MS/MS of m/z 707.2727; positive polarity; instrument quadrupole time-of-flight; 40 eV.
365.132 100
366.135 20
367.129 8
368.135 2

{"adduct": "[2M+Na]+", "neutral_mass": "342.1413", "formula": "C16H23FN2O3S"}
